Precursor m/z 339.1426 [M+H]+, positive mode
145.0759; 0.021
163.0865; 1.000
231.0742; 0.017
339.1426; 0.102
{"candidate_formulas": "C16H17F3N4O (-0.4 ppm), C12H23ClN4O5 (-1.1 ppm), C8H21F3N6O3S (+1.6 ppm); 29 CHNOPSFCl formulas within 5 ppm", "formula": "C16H17F3N4O", "smiles": "Cc1ccnc(NC(=O)CCn2nc(C(F)(F)F)cc2C2CC2)c1", "instrument": "Orbitrap ID-X", "collision_energy": "20% (normalized)"}
